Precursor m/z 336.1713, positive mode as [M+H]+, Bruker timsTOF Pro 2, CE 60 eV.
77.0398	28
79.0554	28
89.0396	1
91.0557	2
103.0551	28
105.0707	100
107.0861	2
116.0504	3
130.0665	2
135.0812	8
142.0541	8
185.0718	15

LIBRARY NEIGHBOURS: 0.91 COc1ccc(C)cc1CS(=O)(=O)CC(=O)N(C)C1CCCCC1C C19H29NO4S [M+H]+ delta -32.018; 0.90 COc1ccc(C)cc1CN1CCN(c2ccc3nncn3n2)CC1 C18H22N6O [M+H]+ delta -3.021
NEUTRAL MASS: 335.1634
FORMULA: C20H21N3O2
PRECURSOR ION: C20H22N3O2+
FRAGMENTS: 185.0718 C11H9N2O+; 105.0707 C8H9+; 103.0551 C8H7+; 79.0554 C6H7+; 77.0398 C6H5+
SMILES: COc1cc(C)ccc1CNC(=O)c1cc(C)n(-c2ccccc2)n1
